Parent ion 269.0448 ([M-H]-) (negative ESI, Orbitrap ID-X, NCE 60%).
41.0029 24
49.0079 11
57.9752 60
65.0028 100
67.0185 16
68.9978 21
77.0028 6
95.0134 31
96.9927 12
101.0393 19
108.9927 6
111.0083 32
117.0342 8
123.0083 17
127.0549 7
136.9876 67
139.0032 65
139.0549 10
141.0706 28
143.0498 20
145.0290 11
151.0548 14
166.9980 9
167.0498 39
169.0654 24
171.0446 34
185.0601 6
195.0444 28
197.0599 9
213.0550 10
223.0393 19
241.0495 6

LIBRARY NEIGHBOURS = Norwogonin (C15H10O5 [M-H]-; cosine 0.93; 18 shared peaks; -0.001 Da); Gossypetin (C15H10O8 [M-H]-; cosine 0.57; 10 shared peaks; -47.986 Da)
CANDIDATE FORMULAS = C8H13ClF2N4S (+1.2 ppm), C10H10F4O4 (+2.1 ppm), C10H19ClO2S2 (+2.1 ppm), C15H10O5 (-2.8 ppm), C8H7FN6O4 (+2.9 ppm); 18 CHNOPSFCl formulas within 5 ppm
FORMULA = C15H10O5
FRAGMENTS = 241.0495 C14H9O4-; 223.0393 C14H7O3-
NP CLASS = Shikimates and Phenylpropanoids; Flavonoids; Flavones
GROUPS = phenol, benzene ring
SMILES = O=c1cc(-c2ccccc2)oc2cc(O)c(O)c(O)c12
NAME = baicalein
REPORTED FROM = Scutellaria baicalensis, Scutellaria orientalis and 18 more
